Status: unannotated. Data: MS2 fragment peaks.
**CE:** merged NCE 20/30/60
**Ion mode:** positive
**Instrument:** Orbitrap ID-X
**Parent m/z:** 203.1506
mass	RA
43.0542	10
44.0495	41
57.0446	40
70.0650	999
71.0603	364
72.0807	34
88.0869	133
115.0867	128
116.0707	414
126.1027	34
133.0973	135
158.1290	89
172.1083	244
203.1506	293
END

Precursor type [M+H]+; M(neutral) = 203.1506 - 1.0073 = 202.1433 Da.
At 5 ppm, C8H18N4O2 stands as the lone formula (error +1.7 ppm, RDBE 2).
Observed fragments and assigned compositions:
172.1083 C7H14N3O2+, loss of methylamine (CH5N)
133.0973 C5H13N2O2+, loss of C3H6N2
116.0707 C5H10NO2+, loss of C3H9N3
71.0603 C3H7N2+, loss of C5H12N2O2
70.0650 C4H8N+, loss of C4H11N3O2
Identified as Symmetric dimethylarginine (C8H18N4O2); SMILES: CN=C(NC)NCCCC(N)C(=O)O
Compound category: Amino acids, peptides, and analogues
